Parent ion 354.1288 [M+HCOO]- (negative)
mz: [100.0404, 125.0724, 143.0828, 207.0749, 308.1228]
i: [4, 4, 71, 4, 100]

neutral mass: 309.1300
formula: C12H18F3N3O3
smiles: CNC(=O)C1CN(C(=O)NCC2(C(F)(F)F)CC2)CCO1
instrument: Bruker timsTOF Pro 2
collision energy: 20 eV
ccs: 173.5
